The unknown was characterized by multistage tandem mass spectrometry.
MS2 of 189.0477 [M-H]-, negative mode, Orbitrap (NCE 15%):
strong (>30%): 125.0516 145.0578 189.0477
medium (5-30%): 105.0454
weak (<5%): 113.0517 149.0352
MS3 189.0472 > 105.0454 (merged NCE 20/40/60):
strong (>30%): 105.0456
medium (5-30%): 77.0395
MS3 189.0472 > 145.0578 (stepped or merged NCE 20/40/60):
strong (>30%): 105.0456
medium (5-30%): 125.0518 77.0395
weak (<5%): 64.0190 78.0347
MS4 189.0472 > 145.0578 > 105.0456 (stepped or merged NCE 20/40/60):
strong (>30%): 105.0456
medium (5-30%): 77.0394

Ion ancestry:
C7H7F2N2O2- -(CH2F2O2)-> C6H5N2-
C7H7F2N2O2- -(CO2)-> C6H7F2N2- -(F2H2)-> C6H5N2-
FORMULA	C7H8F2N2O2
SMILES	Cc1cc(C(F)F)n(CC(=O)O)n1
